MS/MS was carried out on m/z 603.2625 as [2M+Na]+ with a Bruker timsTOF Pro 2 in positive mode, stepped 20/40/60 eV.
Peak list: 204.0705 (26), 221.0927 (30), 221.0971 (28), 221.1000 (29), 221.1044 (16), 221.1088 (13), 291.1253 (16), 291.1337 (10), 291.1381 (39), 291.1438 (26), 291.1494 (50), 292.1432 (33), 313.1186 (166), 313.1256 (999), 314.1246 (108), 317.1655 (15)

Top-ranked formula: C12H17F3N4O. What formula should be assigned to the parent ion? C24H34F6N8NaO2+. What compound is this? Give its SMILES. CC(C)C(=O)NCc1nnc2n1CC(C(F)(F)F)CC2.
